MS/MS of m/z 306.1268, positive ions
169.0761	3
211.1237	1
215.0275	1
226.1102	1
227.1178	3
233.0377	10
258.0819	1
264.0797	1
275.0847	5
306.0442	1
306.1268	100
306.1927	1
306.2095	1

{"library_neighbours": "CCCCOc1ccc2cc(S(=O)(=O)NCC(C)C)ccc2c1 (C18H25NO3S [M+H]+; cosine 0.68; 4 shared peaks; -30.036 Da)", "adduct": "[M+H]+", "candidate_formulas": "C15H19N3O2S (-0.9 ppm), C10H22F2NO5P (-2.8 ppm), C8H22ClFN5O2P (+3.8 ppm), C12H20FN3O3S (-4.6 ppm); 22 CHNOPSFCl formulas within 5 ppm", "formula": "C15H19N3O2S", "fragments": "275.0847 C14H15N2O2S+, 233.0377 C11H9N2O2S+", "neutral_losses": "CH5N (methylamine) to 275.0847", "rdbe": "8", "smiles": "CNS(=O)(=O)c1cccnc1Nc1cccc(C(C)C)c1", "instrument": "Orbitrap ID-X", "collision_energy": "NCE 20%"}
